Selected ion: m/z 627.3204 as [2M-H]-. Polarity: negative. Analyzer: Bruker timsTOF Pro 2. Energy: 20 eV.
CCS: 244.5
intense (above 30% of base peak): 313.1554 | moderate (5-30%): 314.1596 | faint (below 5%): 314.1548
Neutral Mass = 314.1630
Formula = C18H22N2O3
Fragments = 313.1554 C18H21N2O3-
